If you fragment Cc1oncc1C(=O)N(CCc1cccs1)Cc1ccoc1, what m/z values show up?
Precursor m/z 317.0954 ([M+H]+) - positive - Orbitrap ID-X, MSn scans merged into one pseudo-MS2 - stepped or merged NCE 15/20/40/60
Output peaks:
[43.0179 [5], 53.0385 [13], 67.0541 [5], 81.0332 [100], 110.0235 [12], 111.0261 [17], 139.0500 [5], 191.0525 [12], 207.0767 [8], 219.0768 [10], 249.0696 [9], 317.0956 [11]]
